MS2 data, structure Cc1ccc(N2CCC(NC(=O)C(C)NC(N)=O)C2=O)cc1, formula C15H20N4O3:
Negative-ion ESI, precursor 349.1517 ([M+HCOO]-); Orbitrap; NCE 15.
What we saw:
strong (>30%): 44.9979 260.1400 303.1459
medium (5-30%): 41.9982
